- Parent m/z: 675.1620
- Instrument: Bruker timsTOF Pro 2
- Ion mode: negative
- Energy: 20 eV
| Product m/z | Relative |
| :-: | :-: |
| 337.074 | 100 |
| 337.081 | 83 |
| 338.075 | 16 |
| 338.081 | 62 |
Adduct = [2M-H]-
Formula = C17H14N4O2S
Rdbe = 13
